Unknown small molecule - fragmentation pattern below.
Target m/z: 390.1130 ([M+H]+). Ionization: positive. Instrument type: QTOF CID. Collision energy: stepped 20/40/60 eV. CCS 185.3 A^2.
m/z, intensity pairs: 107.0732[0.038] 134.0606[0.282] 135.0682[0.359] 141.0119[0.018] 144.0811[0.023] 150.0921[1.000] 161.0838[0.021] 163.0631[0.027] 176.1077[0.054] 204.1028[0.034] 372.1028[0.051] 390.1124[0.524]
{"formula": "C18H19N3O5S", "name": "2-({[1-(2-methoxy-5-methylphenyl)-5-oxopyrrolidin-3-yl]formamido}methyl)-1,3-thiazole-4-carboxylic acid", "smiles": "COc1ccc(C)cc1N1CC(C(=O)NCc2nc(C(=O)O)cs2)CC1=O"}
